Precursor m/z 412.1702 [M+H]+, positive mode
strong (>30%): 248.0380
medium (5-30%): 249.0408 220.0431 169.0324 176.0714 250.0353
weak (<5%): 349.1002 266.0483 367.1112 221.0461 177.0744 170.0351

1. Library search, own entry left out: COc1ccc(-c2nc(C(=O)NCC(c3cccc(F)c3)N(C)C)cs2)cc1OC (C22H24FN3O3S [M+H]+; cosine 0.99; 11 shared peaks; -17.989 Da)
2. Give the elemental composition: C22H25N3O3S
3. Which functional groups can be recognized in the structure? amide, methoxy, tertiary amine, benzene ring, thiazole
4. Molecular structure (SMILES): COc1ccc(-c2nc(C(=O)NCC(c3ccccc3)N(C)C)cs2)cc1OC
5. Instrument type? Bruker timsTOF Pro 2
6. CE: 40 eV
7. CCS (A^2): 209.7
